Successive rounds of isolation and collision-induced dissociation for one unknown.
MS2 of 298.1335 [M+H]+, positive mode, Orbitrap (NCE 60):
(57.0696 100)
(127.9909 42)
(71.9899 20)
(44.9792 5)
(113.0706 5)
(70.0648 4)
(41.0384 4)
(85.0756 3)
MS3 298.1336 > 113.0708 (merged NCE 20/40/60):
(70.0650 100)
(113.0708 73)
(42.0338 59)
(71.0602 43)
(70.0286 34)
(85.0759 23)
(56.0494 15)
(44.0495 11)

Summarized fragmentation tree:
C12H20N5O2S+ -(C7H11N3OS)-> C5H9N2O+
1. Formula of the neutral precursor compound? C12H19N5O2S
2. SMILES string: CC(C)(C)C(=O)N1CCN(C(=O)Nc2cnns2)CC1
